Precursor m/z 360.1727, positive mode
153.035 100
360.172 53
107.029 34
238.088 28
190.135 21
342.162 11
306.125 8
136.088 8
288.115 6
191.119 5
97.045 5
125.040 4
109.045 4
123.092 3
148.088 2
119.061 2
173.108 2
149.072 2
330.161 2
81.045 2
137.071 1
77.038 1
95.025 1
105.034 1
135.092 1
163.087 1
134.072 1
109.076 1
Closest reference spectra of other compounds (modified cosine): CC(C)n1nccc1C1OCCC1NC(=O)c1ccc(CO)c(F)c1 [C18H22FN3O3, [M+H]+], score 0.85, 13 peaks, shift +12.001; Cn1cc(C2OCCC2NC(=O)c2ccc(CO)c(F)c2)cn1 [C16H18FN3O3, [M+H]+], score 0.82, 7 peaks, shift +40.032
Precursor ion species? [M+H]+
Exact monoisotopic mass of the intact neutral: 359.1645
Anyone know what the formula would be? C19H22FN3O3
Formula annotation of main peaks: 238.088 C12H13FNO3+; 153.035 C8H6FO2+; 107.029 C7H4F+
SMILES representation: N(C(=O)c1ccc(CO)c(F)c1)C1CCOC1c1cnn(CC2CC2)c1
Instrument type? Bruker timsTOF Pro 2
Which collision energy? stepped 20/40/60 eV
Collision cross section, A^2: 195.3
